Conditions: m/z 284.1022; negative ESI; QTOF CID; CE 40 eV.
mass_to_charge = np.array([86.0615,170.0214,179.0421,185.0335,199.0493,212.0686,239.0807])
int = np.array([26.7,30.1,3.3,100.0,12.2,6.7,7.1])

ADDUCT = [M-H]-
FORMULA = C13H14F3N3O
GROUPS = amide, aniline nitrogen, nitrile, benzene ring, trifluoromethyl
SMILES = C(C)(C)(CNc1ccc(C#N)c(C(F)(F)F)c1)C(N)=O
